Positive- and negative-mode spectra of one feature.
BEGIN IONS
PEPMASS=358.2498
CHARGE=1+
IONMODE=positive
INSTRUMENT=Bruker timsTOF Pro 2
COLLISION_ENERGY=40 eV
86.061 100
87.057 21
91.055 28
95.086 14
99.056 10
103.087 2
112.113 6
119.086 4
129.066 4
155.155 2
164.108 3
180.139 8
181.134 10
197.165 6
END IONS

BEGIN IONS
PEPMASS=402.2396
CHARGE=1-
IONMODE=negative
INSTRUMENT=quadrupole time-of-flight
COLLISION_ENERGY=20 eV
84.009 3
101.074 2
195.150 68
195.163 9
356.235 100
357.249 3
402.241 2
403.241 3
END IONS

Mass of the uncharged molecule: 357.2425 from 358.2498 as [M+H]+, 357.2414 from 402.2396 as [M+HCOO]-.
Neutral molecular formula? C21H31N3O2
Label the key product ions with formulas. from the [M+HCOO]- precursor, 356.235 C21H30N3O2-; 195.163 C12H21NO-; 195.150 C11H19N2O-
Please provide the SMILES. O=C(NC(CC)c1ccccc1)N1CCN(C(C)=O)C2(CCCCC2)C1
